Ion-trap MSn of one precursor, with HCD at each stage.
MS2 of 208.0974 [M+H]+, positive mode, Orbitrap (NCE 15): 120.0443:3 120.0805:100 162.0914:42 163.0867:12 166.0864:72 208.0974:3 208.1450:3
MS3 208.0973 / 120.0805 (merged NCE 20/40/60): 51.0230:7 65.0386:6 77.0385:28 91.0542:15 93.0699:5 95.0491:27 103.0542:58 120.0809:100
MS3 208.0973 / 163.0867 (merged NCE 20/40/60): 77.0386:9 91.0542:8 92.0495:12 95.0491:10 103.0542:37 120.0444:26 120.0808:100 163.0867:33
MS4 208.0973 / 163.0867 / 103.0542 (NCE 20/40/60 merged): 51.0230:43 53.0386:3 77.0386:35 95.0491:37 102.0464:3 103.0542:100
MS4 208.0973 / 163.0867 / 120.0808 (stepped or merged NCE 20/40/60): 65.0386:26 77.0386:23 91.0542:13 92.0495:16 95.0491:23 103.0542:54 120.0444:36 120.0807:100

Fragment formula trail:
C11H14NO3+, minus C3H4O3 gives C8H10N+
FORMULA	C11H13NO3
CLASS	Organic acids and derivatives > Carboxylic acids and derivatives > Amino acids, peptides, and analogues
NP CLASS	Amino acids and Peptides / Small peptides / Dipeptides
SMILES	CC(=O)NC(Cc1ccccc1)C(=O)O
NAME	N-Acetyl-L-phenylalanine
REPORTED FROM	Caenorhabditis elegans
